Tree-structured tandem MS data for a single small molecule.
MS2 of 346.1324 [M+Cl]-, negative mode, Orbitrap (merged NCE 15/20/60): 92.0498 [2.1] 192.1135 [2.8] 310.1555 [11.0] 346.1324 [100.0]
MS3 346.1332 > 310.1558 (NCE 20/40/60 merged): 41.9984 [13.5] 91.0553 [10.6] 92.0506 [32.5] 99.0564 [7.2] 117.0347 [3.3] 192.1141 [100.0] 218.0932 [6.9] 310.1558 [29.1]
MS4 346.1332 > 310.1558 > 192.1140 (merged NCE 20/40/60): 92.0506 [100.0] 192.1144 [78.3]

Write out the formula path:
C18H21ClN3O2- -(ClH)-> C18H20N3O2- -(C8H6O)-> C10H14N3O-
{"formula": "C18H21N3O2", "smiles": "Cc1ccc(C(=O)NCCCNC(=O)Cc2ccccc2)cn1"}
